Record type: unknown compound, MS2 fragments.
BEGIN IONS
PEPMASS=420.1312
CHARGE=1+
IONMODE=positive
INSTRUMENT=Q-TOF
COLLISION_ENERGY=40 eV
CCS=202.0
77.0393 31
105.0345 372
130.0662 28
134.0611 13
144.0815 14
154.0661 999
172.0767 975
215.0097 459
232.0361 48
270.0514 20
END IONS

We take [M+H]+, so the intact neutral weighs 420.1312 - 1.0073 = 419.1239 Da.
Against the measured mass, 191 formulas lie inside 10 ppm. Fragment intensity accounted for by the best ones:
C18H18FN5O6 -0.4 ppm, 100%
C14H14F5N9O -0.5 ppm, 100%
C24H16F3N3O -1.5 ppm, 100%
C19H19F2N5O2S +2.8 ppm, 100%
Both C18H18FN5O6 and C19H19F2N5O2S rationalize the MS/MS pattern to the same extent, and the correct formula is C19H19F2N5O2S (+2.8 ppm, RDBE 12).
Product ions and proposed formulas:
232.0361 C8H8F2N3OS+, loss of C11H12N2O
215.0097 C8H5F2N2OS+, loss of C11H15N3O
Confirmed: Cn1nc(C(F)F)c2cc(C(=O)NC3CCN(c4ccccc4C(N)=O)C3)sc21 (C19H19F2N5O2S).
